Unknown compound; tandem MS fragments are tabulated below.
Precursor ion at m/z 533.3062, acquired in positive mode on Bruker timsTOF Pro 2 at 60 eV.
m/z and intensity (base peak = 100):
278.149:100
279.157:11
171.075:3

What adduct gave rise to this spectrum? [2M+Na]+. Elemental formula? C12H21N3O3. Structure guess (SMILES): COCC(C)(CCO)NC(=O)c1n[nH]c(C)c1C.
